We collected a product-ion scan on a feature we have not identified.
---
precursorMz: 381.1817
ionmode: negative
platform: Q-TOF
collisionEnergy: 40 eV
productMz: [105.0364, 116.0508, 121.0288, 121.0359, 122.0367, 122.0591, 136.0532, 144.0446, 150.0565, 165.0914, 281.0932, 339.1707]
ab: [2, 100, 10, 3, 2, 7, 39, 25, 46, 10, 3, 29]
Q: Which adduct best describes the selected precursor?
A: [M-H]-
Q: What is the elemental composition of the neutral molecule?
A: C22H26N2O4
Q: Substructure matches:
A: amide; methoxy; benzene ring
Q: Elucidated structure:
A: COc1cc(CNC(=O)C2Cc3ccccc3N2C(C)=O)ccc1OC(C)C
